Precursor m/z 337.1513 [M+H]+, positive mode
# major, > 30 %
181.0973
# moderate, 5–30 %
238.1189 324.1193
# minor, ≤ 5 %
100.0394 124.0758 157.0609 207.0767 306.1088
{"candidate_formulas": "C21H18F2N2 (+0.7 ppm), C14H26FN2O2PS (+1.1 ppm), C15H20N4O5 (+1.9 ppm); 24 CHNOPSFCl formulas within 5 ppm", "formula": "C15H20N4O5", "rdbe": "8", "smiles": "CNC(=O)c1ccc(OC)c(NC(=O)CNC(=O)CNC(C)=O)c1", "instrument": "Orbitrap ID-X", "collision_energy": "NCE 15%"}
